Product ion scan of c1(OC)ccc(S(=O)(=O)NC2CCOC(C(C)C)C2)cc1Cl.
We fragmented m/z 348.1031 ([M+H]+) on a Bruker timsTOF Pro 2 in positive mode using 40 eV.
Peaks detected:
204.973:21[C7H6ClO3S+] 176.109:5 157.006:12 141.011:17[C7H6ClO+] 109.102:100[C8H13+] 107.086:8[C8H11+] 83.086:13[C6H11+] 81.071:32[C6H9+] 79.055:8[C6H7+] 71.050:9[C4H7O+] 67.055:39[C5H7+] 65.040:5[C5H5+]
CCS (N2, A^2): 172.7
